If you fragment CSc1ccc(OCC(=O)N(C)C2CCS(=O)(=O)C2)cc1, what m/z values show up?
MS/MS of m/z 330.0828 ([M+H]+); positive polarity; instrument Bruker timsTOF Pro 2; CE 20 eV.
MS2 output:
- Intense (30-100%): 153.0373 [C8H9OS+],162.0587 [C6H12NO2S+]
- Moderate (5-30%): 109.0113 [C6H5S+],125.0422 [C7H9S+],140.0292 [C7H8OS+],150.0591 [C5H12NO2S+],164.0549,330.0830 [C14H20NO4S2+]
CCS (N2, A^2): 181.5
